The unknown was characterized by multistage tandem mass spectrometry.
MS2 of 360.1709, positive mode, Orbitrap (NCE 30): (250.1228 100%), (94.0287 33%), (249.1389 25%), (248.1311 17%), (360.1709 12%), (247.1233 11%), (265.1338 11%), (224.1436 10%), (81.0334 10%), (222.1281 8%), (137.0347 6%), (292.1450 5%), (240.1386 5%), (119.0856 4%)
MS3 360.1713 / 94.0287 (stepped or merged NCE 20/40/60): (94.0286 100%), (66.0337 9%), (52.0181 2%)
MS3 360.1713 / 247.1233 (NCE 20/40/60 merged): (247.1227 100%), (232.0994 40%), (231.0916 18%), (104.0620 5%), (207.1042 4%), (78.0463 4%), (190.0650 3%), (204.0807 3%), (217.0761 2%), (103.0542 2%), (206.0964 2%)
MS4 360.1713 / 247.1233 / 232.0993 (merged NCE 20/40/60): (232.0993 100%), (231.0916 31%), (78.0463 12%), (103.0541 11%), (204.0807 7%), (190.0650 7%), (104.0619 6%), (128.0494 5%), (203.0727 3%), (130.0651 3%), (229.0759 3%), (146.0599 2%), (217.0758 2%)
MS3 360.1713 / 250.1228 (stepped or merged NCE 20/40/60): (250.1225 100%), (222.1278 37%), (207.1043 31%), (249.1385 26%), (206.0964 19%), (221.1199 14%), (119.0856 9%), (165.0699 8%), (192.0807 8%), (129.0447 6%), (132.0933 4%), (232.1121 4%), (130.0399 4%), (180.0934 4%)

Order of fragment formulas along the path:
C22H22N3O2+, minus C17H18N2O gives C5H4NO+
C22H22N3O2+, minus C5H7NO2 gives C17H15N2+, minus CH3 gives C16H12N2+
C22H22N3O2+, minus C5H6N2O gives C17H16NO+
{"adduct": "[M+H]+", "formula": "C22H21N3O2", "smiles": "Cc1cc2c(cc1C)CN(c1cccc(C(=O)NN=Cc3ccco3)c1)C2"}
